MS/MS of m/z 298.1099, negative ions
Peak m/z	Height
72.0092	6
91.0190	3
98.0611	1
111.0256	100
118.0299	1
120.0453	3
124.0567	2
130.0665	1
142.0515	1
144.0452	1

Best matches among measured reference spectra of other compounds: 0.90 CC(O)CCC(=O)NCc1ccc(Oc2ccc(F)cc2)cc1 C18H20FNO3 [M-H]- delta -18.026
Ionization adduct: [M-H]-
Monoisotopic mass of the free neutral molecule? 299.1169
Formula: C14H18FNO5
For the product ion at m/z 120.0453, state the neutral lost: C7H11FO4
Annotated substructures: carboxylic acid; amide; alcohol; benzene ring; aryl fluoride
Inferred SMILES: C(C)(O)C(NC(=O)C(CC)Oc1ccccc1F)C(=O)O
Identify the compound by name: (2S,3R)-2-[2-(2-fluorophenoxy)butanamido]-3-hydroxybutanoic acid
Instrument: Bruker timsTOF Pro 2
CE: 40 eV
Collision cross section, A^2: 168.2
